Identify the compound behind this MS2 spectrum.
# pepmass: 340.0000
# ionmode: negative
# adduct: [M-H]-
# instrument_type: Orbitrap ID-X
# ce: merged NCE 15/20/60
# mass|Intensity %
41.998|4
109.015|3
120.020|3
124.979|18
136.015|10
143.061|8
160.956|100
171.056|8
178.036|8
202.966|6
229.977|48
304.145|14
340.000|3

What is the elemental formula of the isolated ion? C12H8Cl2N5O3-
Anyone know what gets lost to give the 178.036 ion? C6H4Cl2O
MolecularFormula: C12H9Cl2N5O3
What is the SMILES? CC(Oc1ccc(Cl)cc1Cl)c1nc(-c2nonc2N)no1
Any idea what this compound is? 4-{5-[1-(2,4-dichlorophenoxy)ethyl]-1,2,4-oxadiazol-3-yl}-1,2,5-oxadiazol-3-amine
